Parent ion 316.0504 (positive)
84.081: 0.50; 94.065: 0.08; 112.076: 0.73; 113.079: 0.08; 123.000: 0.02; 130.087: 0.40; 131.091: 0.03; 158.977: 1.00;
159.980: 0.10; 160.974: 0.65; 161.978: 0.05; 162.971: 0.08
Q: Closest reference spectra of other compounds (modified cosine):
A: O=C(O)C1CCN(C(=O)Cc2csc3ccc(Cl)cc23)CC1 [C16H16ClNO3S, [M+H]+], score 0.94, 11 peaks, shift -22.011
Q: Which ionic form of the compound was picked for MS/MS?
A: [M+H]+
Q: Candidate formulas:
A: C14H15Cl2NO3 (+0.7 ppm), C9H13F3N3O2PS (+4.1 ppm), C12H13NO7S (+5.9 ppm), C9H15ClFN3O4S (-7.8 ppm); 70 CHNOPSFCl formulas within 10 ppm
Q: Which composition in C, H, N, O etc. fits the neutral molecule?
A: C14H15Cl2NO3
Q: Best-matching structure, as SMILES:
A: O=C(O)C1CCN(C(=O)Cc2ccc(Cl)c(Cl)c2)CC1
Q: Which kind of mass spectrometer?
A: Bruker timsTOF Pro 2
Q: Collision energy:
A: 40 eV
Q: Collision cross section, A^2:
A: 171.5
